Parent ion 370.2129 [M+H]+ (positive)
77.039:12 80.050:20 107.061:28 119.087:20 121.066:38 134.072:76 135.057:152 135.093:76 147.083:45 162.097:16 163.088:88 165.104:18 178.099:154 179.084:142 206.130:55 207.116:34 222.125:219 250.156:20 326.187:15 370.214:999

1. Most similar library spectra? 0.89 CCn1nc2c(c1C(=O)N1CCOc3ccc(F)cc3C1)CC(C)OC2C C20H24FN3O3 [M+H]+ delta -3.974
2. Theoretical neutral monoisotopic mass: 369.2052
3. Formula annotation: C21H27N3O3
4. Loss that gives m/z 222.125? C10H12O
5. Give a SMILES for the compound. CCn1nc2c(c1C(=O)N1CCOc3ccc(C)cc3C1)CC(C)OC2C
6. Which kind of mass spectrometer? Bruker timsTOF Pro 2
7. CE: stepped 20/40/60 eV
8. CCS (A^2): 192.4
